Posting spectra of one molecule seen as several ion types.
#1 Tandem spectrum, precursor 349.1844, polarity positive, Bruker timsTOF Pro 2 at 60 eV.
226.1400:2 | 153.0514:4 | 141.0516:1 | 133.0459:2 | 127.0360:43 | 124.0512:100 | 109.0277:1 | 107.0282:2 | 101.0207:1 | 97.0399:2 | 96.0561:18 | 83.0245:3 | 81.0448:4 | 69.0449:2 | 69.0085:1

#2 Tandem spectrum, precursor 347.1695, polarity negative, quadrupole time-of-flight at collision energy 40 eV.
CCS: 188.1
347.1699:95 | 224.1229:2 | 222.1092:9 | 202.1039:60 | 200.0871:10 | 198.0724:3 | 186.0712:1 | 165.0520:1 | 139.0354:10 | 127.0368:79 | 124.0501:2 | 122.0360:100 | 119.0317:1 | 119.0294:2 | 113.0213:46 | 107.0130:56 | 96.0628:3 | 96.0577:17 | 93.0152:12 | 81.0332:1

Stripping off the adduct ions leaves 348.1771 from 349.1844 as [M+H]+, 348.1768 from 347.1695 as [M-H]-.
formula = C18H22F2N4O
fragments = from the [M-H]- precursor, 202.1039 C13H13FN-, 127.0368 C7H5F2-, 122.0360 C5H4N3O-, 113.0213 C6H3F2-, 107.0130 C4HN3O-
smiles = Cn1nccc1NC(=O)N1CCC(CCc2ccc(F)cc2F)CC1
